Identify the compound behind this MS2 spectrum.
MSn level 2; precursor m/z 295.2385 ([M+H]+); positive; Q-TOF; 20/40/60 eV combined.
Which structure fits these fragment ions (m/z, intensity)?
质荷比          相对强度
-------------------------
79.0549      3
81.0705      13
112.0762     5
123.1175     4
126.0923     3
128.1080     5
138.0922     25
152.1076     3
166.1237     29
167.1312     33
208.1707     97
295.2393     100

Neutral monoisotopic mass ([M+H]+): 295.2385 - 1.0073 = 294.2312 Da
At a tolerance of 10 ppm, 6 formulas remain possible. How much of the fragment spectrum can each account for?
C10H30N8S -0.6 ppm, 0%
C17H30N2O2 +1.7 ppm, 100%
C12H31ClN6 +4.6 ppm, 0%
C10H27FN8O +6.9 ppm, 61%
C15H29F3N2 +10.0 ppm, 0%
Top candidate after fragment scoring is C17H30N2O2 at +1.7 ppm with RDBE 4.
Peak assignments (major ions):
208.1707 C13H22NO+, loss of morpholine (C4H9NO)
167.1312 C10H17NO+, loss of C7H14NO
166.1237 C10H16NO+, loss of C7H15NO
138.0922 C8H12NO+, loss of C9H19NO
128.1080 C7H14NO+, loss of C10H17NO
112.0762 C6H10NO+, loss of C11H21NO
81.0705 C6H9+, loss of C11H22N2O2
Candidate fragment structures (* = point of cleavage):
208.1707 *CC(C)NC(=O)C1(CC=C)CCCCC1
167.1312 *NC(=O)C1(CC=C)CCCCC1
166.1237 *NC(=O)C1(CC=C)CCCCC1
138.0922 *CC1(C(=O)N*)CCCCC1
Our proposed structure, O1CCN(CC(C)NC(=O)C2(CC=C)CCCCC2)CC1, matches the formula C17H30N2O2.
A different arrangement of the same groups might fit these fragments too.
